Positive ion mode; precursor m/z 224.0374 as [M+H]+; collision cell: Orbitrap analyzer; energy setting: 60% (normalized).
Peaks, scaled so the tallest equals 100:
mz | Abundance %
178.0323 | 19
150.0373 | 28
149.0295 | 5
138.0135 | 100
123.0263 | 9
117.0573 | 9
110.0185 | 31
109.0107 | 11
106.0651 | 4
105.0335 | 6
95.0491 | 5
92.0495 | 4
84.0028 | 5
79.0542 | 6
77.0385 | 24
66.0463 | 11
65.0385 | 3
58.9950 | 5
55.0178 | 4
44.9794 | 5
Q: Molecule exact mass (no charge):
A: 223.0303
Q: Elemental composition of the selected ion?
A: C10H10NO3S+
Q: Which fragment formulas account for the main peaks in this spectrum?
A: 178.0323 C9H8NOS+; 150.0373 C8H8NS+; 149.0295 C8H7NS+
Q: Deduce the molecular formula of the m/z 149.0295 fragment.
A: C8H7NS+
Q: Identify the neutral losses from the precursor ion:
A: CH2O2 (formic acid (or H2O + CO)) to 178.0323
Q: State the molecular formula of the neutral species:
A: C10H9NO3S
Q: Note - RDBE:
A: 7
Q: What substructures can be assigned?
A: carboxylic acid, furan, thiazole
Q: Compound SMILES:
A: Cc1sc(CC(=O)O)nc1-c1ccco1
